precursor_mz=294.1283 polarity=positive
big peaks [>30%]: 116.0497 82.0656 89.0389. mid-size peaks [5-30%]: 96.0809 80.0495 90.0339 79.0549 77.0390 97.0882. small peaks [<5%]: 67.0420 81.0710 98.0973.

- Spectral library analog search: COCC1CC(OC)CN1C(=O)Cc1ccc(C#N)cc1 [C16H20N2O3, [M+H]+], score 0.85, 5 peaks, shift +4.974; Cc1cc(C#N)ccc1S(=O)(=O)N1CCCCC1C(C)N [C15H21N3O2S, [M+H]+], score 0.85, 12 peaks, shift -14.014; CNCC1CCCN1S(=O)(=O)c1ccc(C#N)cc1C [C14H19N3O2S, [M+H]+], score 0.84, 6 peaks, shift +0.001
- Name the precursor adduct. [M+H]+
- Elemental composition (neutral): C14H19N3O2S
- Precursor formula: C14H20N3O2S+
- Key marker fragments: 77.0390 = phenyl
- What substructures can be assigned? secondary amine; nitrile; sulfonamide; benzene ring; piperidine
- Tentative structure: Cc1cc(C#N)ccc1S(=O)(=O)NCC1CCCNC1
- Record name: 4-cyano-2-methyl-N-[(piperidin-3-yl)methyl]benzene-1-sulfonamide
- Instrument: Bruker timsTOF Pro 2
- Which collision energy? 60 eV
